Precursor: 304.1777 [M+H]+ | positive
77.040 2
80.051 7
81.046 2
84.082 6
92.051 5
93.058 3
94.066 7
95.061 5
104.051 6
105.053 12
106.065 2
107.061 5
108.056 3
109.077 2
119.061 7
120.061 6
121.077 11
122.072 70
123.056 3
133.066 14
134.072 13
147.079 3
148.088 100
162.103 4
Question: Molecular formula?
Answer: C15H21N5O2
Question: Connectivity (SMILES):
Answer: Cc1c(-c2cc(CN3CCCNC(=O)C3C)on2)cnn1C
Question: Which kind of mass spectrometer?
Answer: Bruker timsTOF Pro 2
Question: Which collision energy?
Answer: 60 eV
Question: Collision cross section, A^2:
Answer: 180.4
